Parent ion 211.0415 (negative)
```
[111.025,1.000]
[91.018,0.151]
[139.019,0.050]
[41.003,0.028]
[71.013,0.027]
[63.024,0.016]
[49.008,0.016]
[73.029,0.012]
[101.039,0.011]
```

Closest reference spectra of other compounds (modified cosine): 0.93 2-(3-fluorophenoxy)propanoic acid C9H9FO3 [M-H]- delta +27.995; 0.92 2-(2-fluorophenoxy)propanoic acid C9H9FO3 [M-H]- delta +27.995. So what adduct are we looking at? [M-H]-. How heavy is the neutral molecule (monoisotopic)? 212.0485. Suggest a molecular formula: C10H9FO4. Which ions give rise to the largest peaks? 139.019 C10H3O-, 111.025 C6H4FO-, 91.018 C6H3O-. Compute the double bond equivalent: 6. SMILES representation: O=C(O)C1CC(O)c2cc(F)ccc2O1. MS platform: Orbitrap ID-X. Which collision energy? 60% (normalized).
